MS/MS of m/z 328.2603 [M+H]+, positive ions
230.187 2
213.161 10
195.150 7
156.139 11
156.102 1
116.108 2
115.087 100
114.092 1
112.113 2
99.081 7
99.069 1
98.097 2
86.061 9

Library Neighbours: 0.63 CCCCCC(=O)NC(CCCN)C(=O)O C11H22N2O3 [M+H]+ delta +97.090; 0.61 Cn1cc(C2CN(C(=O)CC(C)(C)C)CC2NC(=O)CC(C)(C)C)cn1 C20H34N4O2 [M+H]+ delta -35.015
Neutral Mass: 327.2522
Candidate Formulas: C17H33N3O3 (+2.5 ppm), C17H33F4N (-5.8 ppm), C10H30FN9O2 (+7.3 ppm); 6 CHNOPSFCl formulas within 10 ppm
Formula: C17H33N3O3
Rdbe: 3
Smiles: N(CC(=O)NCC(C)N1CC(C)OC(C)C1)C(=O)CC(C)(C)C
Instrument: Bruker timsTOF Pro 2
Collision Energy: 40 eV
Ccs: 178.1
